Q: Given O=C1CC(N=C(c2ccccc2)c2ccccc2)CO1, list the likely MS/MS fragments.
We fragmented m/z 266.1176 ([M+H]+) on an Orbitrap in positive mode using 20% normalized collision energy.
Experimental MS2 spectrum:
- up to 5%: 208.112 [C15H14N+]
- 5 to 30%: 238.123 [C16H16NO+]
- over 30%: 266.118 [C17H16NO2+]
